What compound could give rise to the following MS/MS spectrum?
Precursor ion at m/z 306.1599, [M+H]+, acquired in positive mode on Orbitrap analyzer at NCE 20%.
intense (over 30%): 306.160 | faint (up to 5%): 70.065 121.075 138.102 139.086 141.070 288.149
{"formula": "C19H19N3O", "groups": "amide; benzene ring; imidazole", "smiles": "O=C(Cc1cccc2ccccc12)N1CC(Cn2ccnc2)C1", "name": "1-{3-[(1H-imidazol-1-yl)methyl]azetidin-1-yl}-2-(naphthalen-1-yl)ethan-1-one"}
